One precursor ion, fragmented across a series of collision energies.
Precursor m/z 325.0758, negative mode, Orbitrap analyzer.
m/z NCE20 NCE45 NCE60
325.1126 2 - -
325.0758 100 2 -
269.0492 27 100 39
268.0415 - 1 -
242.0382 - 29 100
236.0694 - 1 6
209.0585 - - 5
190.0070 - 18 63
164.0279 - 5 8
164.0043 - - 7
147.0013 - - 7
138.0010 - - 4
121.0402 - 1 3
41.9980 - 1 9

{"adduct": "[M-H]-", "fragments": "269.0492 C13H9N4OS-, 190.0070 C8H4N3OS-", "formula": "C16H14N4O2S", "name": "N-[2-(propionylamino)-1,3-benzothiazol-6-yl]nicotinamide", "smiles": "CCC(=O)Nc1nc2ccc(NC(=O)c3cccnc3)cc2s1"}
